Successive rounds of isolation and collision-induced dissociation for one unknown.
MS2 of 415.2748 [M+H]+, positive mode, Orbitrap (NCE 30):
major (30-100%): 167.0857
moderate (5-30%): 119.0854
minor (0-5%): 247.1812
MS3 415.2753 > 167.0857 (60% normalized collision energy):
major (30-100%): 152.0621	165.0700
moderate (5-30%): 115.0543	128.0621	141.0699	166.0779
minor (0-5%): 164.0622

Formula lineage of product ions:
C28H35N2O+ -(C15H24N2O)-> C13H11+
1. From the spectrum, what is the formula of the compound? C28H34N2O
2. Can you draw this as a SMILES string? c1ccc(CCCN2CCN(CCOC(c3ccccc3)c3ccccc3)CC2)cc1
